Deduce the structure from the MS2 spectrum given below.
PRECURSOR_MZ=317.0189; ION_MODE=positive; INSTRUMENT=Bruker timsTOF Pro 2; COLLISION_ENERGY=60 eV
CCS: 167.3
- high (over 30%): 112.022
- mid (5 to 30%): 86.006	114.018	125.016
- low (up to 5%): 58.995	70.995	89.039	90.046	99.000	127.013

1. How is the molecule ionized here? [M+H]+
2. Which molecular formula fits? C12H13ClN2O2S2
3. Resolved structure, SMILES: c1(Cl)ccc(C)c(S(=O)(=O)NC(C)c2nccs2)c1
